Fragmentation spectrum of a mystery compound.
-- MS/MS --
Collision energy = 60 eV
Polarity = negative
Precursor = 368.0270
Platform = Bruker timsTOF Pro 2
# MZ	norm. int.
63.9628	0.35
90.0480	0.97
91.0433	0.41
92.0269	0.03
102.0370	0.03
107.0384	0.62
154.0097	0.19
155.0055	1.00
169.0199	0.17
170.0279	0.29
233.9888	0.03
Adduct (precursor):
[M-H]-
Top-ranked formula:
C15H15NO6S2
Structural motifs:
carboxylic acid; sulfonamide; benzene ring
What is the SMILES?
CS(=O)(=O)c1ccc(S(=O)(=O)NCc2ccc(C(=O)O)cc2)cc1
